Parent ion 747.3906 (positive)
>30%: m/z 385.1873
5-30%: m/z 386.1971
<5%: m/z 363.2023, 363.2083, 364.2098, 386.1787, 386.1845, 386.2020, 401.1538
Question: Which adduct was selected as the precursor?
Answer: [2M+Na]+
Question: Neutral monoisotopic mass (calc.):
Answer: 362.1994
Question: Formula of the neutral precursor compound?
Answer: C23H26N2O2
Question: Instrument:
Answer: Bruker timsTOF Pro 2
Question: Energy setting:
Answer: 40 eV
Question: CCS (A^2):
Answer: 276.8
